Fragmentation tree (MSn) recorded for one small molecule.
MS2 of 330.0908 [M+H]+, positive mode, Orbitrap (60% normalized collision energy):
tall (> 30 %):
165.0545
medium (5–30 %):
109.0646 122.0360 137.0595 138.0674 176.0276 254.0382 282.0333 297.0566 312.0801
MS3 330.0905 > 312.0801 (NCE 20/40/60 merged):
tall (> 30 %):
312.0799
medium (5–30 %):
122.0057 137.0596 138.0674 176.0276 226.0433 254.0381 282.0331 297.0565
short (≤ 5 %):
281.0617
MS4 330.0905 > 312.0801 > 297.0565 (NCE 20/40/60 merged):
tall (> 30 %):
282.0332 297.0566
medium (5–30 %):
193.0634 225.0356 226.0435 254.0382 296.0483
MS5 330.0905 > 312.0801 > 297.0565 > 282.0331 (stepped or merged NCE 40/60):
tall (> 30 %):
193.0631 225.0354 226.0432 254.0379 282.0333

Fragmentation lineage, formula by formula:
C16H16N3O3S+ -(H2O)-> C16H14N3O2S+ -(CH3)-> C15H11N3O2S+ -(CH3)-> C14H8N3O2S+
Q: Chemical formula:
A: C16H15N3O3S
Q: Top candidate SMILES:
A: COc1ccc(C(=O)Nc2c(C)ccc3nsnc23)c(OC)c1
